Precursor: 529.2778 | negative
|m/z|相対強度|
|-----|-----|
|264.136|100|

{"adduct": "[2M-H]-", "neutral_mass": "265.1426", "formula": "C13H19N3O3", "fragments": "264.136 C13H18N3O3-", "instrument": "Bruker timsTOF Pro 2", "collision_energy": "20 eV", "ccs": "240.7"}
